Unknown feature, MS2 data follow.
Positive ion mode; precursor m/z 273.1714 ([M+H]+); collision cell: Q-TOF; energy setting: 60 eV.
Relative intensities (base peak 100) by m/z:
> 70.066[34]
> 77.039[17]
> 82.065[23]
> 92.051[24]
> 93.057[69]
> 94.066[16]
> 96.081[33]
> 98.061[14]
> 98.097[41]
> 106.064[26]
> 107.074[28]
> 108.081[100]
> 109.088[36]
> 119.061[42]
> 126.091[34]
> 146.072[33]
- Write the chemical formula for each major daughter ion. 119.061 C7H7N2+, 108.081 C7H10N+, 98.097 C6H12N+, 93.057 C6H7N+, 70.066 C4H8N+
- What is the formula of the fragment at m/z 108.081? C7H10N+
- Which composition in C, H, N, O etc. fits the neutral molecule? C15H20N4O
- Annotation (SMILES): Cc1n[nH]c2cc(NC(=O)C3CCN(C)CC3)ccc12
